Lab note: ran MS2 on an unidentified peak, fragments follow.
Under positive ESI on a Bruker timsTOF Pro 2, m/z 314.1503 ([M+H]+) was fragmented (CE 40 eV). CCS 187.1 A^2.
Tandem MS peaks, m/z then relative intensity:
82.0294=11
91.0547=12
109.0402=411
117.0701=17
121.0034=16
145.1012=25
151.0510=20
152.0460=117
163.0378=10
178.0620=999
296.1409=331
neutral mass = 313.1426
precursor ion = C17H20N3O3+
fragments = 296.1409 C17H18N3O2+; 178.0620 C8H8N3O2+; 109.0402 C5H5N2O+
neutral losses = H2O (water) to 296.1409
formula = C17H19N3O3
rdbe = 10
groups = carboxylic acid; amide; benzene ring; pyrazole
smiles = Cn1nc(C(=O)O)cc1C(=O)NC1CC(C)(c2ccccc2)C1
name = 1-methyl-5-[(3-methyl-3-phenylcyclobutyl)carbamoyl]-1H-pyrazole-3-carboxylic acid
